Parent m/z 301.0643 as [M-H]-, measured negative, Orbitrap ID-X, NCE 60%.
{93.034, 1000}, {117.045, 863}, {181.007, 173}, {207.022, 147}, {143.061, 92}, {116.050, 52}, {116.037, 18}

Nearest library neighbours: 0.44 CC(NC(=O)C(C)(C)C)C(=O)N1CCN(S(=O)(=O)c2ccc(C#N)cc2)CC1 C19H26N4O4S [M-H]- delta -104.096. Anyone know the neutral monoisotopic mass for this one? 302.0725. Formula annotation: C15H14N2O3S. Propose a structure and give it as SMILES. O=S(=O)(CCOc1ccccc1)c1nc2ccccc2[nH]1. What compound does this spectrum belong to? 2-(2-phenoxyethylsulfonyl)-1H-benzimidazole.
